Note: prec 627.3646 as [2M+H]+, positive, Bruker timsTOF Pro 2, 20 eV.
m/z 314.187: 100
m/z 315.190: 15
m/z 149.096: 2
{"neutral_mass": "313.1790", "formula": "C18H23N3O2", "smiles": "Cc1cc(CCNC(=O)C2CCCc3[nH]ncc32)cc(C)c1O"}
